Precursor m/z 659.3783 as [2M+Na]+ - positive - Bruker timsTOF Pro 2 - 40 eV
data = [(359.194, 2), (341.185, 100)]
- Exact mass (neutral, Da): 318.1943
- Empirical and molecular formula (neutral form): C18H26N2O3
- Fragment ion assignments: 341.185 C18H26N2NaO3+
- Equivalents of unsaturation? 7
